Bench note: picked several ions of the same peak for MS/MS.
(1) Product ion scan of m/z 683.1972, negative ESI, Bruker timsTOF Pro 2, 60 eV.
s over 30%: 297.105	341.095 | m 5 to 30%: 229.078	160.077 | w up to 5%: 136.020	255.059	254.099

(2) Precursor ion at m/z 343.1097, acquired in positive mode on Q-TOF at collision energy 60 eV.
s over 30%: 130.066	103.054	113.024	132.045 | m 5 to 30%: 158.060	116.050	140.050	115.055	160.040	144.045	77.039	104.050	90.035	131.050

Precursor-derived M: 342.1022 from 683.1972 as [2M-H]-; 342.1024 from 343.1097 as [M+H]+.
1. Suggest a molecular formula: C18H15FN2O4
2. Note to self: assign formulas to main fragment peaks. from the [2M-H]- precursor, 297.105 C17H14FN2O2-, 229.078 C13H10FN2O-, 160.077 C10H10NO-, 136.020 C7H3FNO-
3. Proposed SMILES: O=C(Nc1cccc(F)c1)c1cccc(NC(=O)C2CC2C(=O)O)c1
